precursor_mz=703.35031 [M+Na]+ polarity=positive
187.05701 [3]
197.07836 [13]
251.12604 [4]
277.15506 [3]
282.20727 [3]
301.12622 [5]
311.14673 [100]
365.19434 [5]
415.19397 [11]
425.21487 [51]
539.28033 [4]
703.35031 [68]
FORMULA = C32H56O15
FRAGMENTS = 425.21487 C20H34NaO8+, 311.14673 C14H24NaO6+, 197.07836 C8H14NaO4+
SMILES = CCC(C)C(OC(C)=O)C(=O)OC(C(=O)OC(C(=O)OC(C(=O)OCC(O)C(O)C(O)C(O)CO)C(C)CC)C(C)CC)C(C)CC
INSTRUMENT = Orbitrap ID-X, MSn scans merged into one pseudo-MS2
COLLISION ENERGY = stepped or merged NCE 20/40/45/60
